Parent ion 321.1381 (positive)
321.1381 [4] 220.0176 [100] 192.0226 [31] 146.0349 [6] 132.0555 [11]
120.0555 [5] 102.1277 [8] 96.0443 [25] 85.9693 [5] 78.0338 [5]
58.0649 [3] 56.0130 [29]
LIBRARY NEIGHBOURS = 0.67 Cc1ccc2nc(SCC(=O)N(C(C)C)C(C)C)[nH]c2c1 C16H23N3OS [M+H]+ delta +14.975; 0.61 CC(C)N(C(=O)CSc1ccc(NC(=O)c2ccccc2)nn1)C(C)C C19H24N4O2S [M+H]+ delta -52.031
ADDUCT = [M+H]+
FORMULA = C15H20N4O2S
FRAGMENTS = 220.0176 C9H6N3O2S+; 192.0226 C8H6N3OS+; 96.0443 C5H6NO+
SMILES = CC(C)N(C(=O)CSc1nc(=O)n2ccccc2n1)C(C)C
INSTRUMENT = Orbitrap ID-X, MSn scans merged into one pseudo-MS2
COLLISION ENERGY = merged NCE 20/30/40/60
